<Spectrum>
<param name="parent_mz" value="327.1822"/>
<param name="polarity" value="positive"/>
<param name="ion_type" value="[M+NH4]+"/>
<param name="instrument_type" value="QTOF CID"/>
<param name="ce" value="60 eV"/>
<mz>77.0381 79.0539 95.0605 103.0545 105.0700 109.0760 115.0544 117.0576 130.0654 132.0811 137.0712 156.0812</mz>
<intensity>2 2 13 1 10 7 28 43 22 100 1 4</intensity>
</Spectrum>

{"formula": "C18H19N3O2", "groups": "amide; aniline nitrogen; benzene ring", "smiles": "CN(C)c1cccc(C(=O)N2c3ccccc3CC2C(N)=O)c1"}
